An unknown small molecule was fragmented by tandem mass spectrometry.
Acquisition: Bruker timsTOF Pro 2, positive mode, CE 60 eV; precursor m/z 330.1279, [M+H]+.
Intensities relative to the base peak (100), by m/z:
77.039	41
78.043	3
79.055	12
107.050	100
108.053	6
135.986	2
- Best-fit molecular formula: C17H19N3O2S
- Write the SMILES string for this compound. c1cc(O)cc(CN(CCN(C)C)C(=O)c2cc(C#N)cs2)c1
